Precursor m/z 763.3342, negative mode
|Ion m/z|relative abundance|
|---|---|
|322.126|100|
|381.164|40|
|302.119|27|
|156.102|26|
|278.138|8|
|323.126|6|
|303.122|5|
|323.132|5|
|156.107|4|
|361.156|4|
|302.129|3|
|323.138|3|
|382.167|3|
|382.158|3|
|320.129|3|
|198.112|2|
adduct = [2M-H]-
formula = C19H24F2N2O4
precursor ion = C38H47F4N4O8-
fragments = 156.102 C8H14NO2-
smiles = CC(=O)NC(CC(=O)N1CCCC(CCC(=O)O)C1)c1c(F)cccc1F
instrument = Bruker timsTOF Pro 2
collision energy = 60 eV
ccs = 263.1
